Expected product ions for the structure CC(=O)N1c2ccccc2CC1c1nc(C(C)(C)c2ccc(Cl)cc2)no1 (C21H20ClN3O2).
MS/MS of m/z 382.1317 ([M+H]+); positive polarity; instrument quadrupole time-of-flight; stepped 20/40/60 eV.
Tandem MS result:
+++, >30% | 153.0475,118.0660,125.0160
++, 5-30% | 160.0769,178.0427,195.0694,382.1324,91.0547
